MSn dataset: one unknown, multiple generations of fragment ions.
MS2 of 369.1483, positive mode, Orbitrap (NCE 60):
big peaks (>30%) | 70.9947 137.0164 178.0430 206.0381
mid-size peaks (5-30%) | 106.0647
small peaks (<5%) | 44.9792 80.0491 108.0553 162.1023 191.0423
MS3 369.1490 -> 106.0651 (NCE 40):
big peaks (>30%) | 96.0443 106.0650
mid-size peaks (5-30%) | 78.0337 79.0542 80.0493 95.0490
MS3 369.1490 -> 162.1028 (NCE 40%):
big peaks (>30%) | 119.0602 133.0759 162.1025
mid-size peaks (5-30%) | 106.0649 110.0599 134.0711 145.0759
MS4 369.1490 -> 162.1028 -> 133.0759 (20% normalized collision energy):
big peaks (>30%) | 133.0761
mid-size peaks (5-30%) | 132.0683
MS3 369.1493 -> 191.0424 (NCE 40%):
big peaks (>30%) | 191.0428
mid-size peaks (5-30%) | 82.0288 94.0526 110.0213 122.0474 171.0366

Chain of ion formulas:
C18H21N6OS+ -(C11H13N5OS)-> C7H8N+
C18H21N6OS+ -(C9H9N3OS)-> C9H12N3+ -(CH3N)-> C8H9N2+
Q: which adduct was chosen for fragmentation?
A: [M+H]+
Q: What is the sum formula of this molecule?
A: C18H20N6OS
Q: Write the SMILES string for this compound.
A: Cc1nc(-c2cnn(C)c2)sc1C(=O)N1CCNCC1c1cccnc1
